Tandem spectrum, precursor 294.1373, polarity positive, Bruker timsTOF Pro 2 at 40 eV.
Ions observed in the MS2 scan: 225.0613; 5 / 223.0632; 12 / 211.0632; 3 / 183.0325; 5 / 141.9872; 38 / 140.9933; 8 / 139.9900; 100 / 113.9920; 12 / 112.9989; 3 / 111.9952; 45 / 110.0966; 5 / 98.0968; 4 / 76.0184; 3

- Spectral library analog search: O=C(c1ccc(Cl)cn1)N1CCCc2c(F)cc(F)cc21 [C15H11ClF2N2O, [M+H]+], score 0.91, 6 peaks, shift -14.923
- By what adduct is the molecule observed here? [M+H]+
- Elemental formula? C15H20ClN3O
- Which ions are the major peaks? 223.0632 C11H12ClN2O+; 139.9900 C6H3ClNO+; 111.9952 C5H3ClN+
- Elucidated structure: CC1CN(C(=O)c2cncc(Cl)c2)CCN(C2CC2)C1
